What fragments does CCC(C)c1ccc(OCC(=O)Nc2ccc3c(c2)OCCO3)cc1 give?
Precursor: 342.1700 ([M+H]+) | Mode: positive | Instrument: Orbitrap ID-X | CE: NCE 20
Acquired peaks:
- [164.070,1.000] C9H10NO2+
- [342.169,0.746] C20H24NO4+
- [286.107,0.384] C16H16NO4+
- [163.112,0.216] C11H15O+
- [192.065,0.160] C10H10NO3+
- [193.073,0.155] C10H11NO3+
- [152.070,0.140] C8H10NO2+
- [107.049,0.026] C7H7O+
- [246.112,0.026]
- [135.044,0.022] C8H7O2+
